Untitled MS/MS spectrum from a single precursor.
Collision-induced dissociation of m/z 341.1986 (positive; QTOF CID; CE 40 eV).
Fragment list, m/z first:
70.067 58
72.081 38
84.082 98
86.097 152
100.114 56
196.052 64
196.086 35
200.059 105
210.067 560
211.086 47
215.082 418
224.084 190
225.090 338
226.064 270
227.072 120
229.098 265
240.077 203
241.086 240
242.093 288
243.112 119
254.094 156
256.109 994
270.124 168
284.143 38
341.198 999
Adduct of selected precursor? [M+H]+. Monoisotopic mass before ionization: 340.1899. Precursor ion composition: C19H25N4O2+. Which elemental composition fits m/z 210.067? C12H8N3O+. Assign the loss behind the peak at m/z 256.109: C5H11N. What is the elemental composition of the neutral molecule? C19H24N4O2. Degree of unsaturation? 10. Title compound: 6,8-dimethoxy-4-(5-methyl-1,5-diazocan-1-yl)quinoline-3-carbonitrile. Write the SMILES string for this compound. COc1cc(OC)c2ncc(C#N)c(N3CCCN(C)CCC3)c2c1.
